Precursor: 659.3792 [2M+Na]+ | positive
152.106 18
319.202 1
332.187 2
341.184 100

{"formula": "C18H26N2O3", "name": "N-[(3,4-dihydro-1H-2-benzopyran-5-yl)methyl]-2-(2-hydroxyethyl)piperidine-1-carboxamide", "smiles": "O=C(NCc1cccc2c1CCOC2)N1CCCCC1CCO", "instrument": "Bruker timsTOF Pro 2", "collision_energy": "stepped 20/40/60 eV", "ccs": "247.0"}
